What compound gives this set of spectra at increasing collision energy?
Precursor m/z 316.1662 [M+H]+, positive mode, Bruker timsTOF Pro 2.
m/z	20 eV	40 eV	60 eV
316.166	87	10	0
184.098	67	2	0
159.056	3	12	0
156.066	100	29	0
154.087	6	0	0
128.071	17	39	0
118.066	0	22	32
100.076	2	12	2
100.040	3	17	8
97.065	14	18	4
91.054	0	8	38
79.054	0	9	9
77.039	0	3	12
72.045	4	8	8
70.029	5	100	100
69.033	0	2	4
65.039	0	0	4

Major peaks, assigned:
159.056 C9H7N2O+, 128.071 C6H10NO2+, 118.066 C8H8N+, 100.076 C5H10NO+, 97.065 C6H9O+, 91.054 C7H7+, 77.039 C6H5+, 70.029 C3H4NO+
So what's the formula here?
C17H21N3O3
Predicted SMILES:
Cc1ccc(-c2noc(N3CCOC4(CCOCC4)C3)n2)cc1
Which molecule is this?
4-[3-(4-methylphenyl)-1,2,4-oxadiazol-5-yl]-1,9-dioxa-4-azaspiro[5.5]undecane
